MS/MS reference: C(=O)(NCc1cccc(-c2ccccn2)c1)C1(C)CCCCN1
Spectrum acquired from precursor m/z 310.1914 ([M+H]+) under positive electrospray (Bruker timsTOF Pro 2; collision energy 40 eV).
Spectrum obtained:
168.0813 8
98.0970 100
70.0663 2
Ion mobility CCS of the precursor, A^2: 169.7
